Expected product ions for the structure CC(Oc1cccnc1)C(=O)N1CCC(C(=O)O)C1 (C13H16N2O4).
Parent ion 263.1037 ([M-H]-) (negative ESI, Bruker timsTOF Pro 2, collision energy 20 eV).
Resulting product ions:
strong (>30%): 94.031 147.093 165.067 263.104
weak (<5%): 93.048 114.056
CCS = 161.5
